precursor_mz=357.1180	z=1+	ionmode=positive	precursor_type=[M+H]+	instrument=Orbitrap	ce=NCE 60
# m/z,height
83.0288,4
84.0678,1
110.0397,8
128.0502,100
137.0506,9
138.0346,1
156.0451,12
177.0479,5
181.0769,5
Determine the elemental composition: C18H17FN4OS. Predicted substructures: amide; aniline nitrogen; benzene ring; pyridine; piperazine; aryl fluoride. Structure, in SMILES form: Cc1cc(F)cnc1C(=O)N1CCN(c2nsc3ccccc23)CC1.
